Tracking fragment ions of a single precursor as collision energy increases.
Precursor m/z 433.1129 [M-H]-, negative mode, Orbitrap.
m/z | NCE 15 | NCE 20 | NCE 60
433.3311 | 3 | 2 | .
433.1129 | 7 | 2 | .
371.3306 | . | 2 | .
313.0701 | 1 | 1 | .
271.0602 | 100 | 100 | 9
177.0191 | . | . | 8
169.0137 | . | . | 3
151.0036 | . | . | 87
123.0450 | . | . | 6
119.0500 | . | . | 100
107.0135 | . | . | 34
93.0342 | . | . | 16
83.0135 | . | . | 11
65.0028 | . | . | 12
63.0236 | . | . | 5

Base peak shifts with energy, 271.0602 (C15H11O5-) first, then 119.0500 (C8H7O-) at the top of the ramp.
Question: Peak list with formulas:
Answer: 271.0602 C15H11O5-, 151.0036 C7H3O4-, 119.0500 C8H7O-, 107.0135 C6H3O2-, 93.0342 C6H5O-, 83.0135 C4H3O2-, 65.0028 C4HO-
Question: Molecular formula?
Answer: C21H22O10
Question: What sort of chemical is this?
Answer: Phenylpropanoids and polyketides > Flavonoids > Flavonoid glycosides
Question: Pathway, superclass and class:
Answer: Shikimates and Phenylpropanoids; Flavonoids; Flavanones
Question: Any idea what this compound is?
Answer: Prunin
Question: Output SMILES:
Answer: O=C1CC(c2ccc(O)cc2)Oc2cc(OC3OC(CO)C(O)C(O)C3O)cc(O)c21
Question: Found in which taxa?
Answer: Prunus avium, Prunus davidiana, Prunus persica, Viscum coloratum and 14 more
